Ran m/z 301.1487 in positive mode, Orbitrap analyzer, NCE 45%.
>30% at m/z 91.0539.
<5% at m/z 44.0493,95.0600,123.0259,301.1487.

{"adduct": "[M+H]+", "formula": "C16H20N4S", "diagnostic_ions": "91.0539 = benzyl/tropylium", "groups": "tertiary amine; benzene ring; pyrrolidine", "smiles": "Cc1nsc(N2CC3CN(Cc4ccccc4)CC3C2)n1"}
